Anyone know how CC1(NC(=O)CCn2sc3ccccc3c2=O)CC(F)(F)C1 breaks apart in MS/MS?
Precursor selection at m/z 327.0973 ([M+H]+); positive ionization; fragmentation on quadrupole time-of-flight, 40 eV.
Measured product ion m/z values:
# >30%
82.0660 [C5H8N+] 102.0718 [C5H9FN+] 152.0171 164.0172
# 5-30%
72.0453 [C3H6NO+] 85.0458 [C5H6F+] 136.0761 [C8H10NO+] 156.0830 176.0887 [C8H12F2NO+] 206.0276 [C10H8NO2S+]
# <5%
77.0207 [C3H3F2+] 109.0110 135.9983
